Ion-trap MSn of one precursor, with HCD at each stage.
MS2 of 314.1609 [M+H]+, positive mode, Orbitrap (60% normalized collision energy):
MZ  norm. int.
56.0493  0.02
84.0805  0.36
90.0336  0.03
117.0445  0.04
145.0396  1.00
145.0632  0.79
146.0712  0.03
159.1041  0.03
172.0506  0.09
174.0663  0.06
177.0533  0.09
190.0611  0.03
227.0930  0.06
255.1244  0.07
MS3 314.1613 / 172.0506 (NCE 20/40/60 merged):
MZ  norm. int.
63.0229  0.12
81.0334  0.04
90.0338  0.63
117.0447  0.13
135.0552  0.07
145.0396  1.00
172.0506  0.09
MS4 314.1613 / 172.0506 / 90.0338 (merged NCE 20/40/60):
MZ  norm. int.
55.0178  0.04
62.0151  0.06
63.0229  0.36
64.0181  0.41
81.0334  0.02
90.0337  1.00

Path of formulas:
C16H20N5O2+, minus C7H14N2O gives C9H6N3O+, minus C3H2N2O gives C6H4N+
Proposed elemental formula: C16H19N5O2
Inferred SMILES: n1cn(-c2ccc(C(=O)N3CCCCC3C(=O)NC)cc2)cn1
